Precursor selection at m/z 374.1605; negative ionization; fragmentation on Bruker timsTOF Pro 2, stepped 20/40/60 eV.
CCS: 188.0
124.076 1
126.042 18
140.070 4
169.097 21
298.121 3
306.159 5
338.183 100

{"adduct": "[M+Cl]-", "formula": "C15H25N5O4", "fragments": "338.183 C15H24N5O4-; 169.097 C8H13N2O2-", "groups": "amide, methoxy", "smiles": "C1OCC(OC)C1n1cc(C(=O)NC(C(=O)NCC)C(C)C)nn1"}
